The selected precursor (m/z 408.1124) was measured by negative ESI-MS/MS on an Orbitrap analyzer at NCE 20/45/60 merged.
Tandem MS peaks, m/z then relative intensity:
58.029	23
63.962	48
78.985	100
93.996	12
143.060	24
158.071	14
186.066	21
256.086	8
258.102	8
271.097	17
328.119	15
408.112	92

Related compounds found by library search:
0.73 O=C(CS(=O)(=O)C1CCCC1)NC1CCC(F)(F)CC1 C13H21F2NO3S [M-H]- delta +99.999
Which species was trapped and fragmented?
[M-H]-
Possible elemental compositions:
C19H24Cl2F3NO (+2.4 ppm), C20H19N5O3S (-2.9 ppm), C18H18F3N5OS (+3.1 ppm), C10H22F3N7O3S2 (+4.7 ppm), C12H18ClF6N7 (-4.8 ppm); 81 CHNOPSFCl formulas within 5 ppm
What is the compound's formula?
C20H19N5O3S
Rings/DBs:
14
Output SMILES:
CC(=O)N1N=C(c2ccccc2NS(C)(=O)=O)CC1c1cccc2nccnc12
